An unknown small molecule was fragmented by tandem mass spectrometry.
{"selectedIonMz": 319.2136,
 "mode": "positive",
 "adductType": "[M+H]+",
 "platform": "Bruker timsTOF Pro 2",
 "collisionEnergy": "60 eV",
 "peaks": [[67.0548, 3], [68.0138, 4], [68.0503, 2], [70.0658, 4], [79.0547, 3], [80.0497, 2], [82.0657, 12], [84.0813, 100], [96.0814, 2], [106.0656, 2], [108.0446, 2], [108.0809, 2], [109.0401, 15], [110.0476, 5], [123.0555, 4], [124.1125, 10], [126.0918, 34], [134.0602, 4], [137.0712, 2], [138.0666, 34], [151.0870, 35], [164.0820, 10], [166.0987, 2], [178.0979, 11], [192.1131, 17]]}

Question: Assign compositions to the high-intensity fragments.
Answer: 192.1131 C10H14N3O+, 151.0870 C8H11N2O+, 138.0666 C6H8N3O+, 126.0918 C7H12NO+, 84.0813 C5H10N+
Question: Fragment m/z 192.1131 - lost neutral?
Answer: C7H13NO
Question: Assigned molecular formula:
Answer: C17H26N4O2
Question: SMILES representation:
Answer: CCOc1cc(N2CCCC2CN(C(C)=O)C2CC2)nc(C)n1
